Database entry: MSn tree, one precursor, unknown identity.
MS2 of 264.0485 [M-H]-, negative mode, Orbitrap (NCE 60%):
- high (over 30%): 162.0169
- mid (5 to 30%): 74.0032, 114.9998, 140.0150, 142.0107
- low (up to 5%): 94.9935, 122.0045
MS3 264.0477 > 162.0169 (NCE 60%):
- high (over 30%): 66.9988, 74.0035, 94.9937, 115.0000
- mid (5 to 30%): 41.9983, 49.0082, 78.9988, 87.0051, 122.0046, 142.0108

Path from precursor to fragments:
C10H9F3NO4- -(C4H6O3)-> C6H3F3NO-
{"formula": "C10H10F3NO4", "smiles": "CC(O)(Cn1cc(C(F)(F)F)ccc1=O)C(=O)O"}
